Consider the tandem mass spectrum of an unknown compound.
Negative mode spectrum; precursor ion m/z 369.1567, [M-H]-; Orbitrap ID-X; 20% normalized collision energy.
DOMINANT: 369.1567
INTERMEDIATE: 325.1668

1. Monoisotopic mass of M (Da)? 370.1641
2. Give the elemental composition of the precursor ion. C19H21N4O4-
3. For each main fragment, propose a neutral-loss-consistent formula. 325.1668 C18H21N4O2-
4. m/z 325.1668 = C18H21N4O2-
5. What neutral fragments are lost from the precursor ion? CO2 (carbon dioxide) to 325.1668
6. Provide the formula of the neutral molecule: C19H22N4O4
7. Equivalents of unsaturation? 11
8. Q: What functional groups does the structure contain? carboxylic acid, amide, benzene ring, piperidine, pyrazole
9. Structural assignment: c1(C(=O)N2CCC(C(=O)O)CC2)ccc(NC(=O)c2cc(C)n(C)n2)cc1
